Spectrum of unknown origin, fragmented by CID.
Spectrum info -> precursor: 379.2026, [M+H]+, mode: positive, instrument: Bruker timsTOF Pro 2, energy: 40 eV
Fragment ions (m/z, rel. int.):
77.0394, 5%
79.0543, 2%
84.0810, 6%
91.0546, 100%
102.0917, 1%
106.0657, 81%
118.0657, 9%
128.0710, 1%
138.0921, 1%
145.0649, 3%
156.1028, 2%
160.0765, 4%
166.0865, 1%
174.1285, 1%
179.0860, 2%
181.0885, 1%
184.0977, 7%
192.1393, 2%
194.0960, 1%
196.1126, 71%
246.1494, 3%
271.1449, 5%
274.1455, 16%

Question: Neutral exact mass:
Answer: 378.1943
Question: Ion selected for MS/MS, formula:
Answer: C23H27N2O3+
Question: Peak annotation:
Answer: 196.1126 C14H14N+, 106.0657 C7H8N+, 91.0546 C7H7+
Question: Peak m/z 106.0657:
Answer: C7H8N+
Question: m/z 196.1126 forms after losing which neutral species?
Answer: C9H13NO3
Question: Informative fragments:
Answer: 91.0546 = benzyl/tropylium, 84.0810 = tetrahydropyridinium (piperidine type), 77.0394 = phenyl
Question: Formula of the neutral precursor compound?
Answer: C23H26N2O3
Question: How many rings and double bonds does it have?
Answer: 12
Question: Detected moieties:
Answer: amide, lactam, benzene ring, piperidine
Question: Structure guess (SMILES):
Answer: O(Cc1ccccc1)C1CCN(C(=O)C2CC(=O)N(c3ccccc3)C2)CC1
